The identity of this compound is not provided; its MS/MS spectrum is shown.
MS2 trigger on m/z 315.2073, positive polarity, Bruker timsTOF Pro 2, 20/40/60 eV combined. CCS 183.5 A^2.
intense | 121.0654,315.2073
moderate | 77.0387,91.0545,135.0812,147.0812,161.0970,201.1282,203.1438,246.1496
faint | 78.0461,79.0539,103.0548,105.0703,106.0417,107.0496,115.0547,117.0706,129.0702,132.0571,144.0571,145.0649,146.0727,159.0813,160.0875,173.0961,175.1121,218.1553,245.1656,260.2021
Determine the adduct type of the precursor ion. [M+H]+. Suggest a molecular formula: C19H26N2O2. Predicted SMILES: C1(CCc2ccc(OC)cc2)CCN(C(=O)C(C)(C)C#N)CC1. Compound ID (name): 3-{4-[2-(4-methoxyphenyl)ethyl]piperidin-1-yl}-2,2-dimethyl-3-oxopropanenitrile.
